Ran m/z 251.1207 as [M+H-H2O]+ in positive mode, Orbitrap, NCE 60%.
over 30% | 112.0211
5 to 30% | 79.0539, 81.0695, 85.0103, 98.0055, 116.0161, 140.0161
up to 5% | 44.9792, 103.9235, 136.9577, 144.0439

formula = C13H20N2O2S
groups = amide, alcohol, thiazole
smiles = CN(CC1(O)CCCC1)C(=O)CCc1cscn1
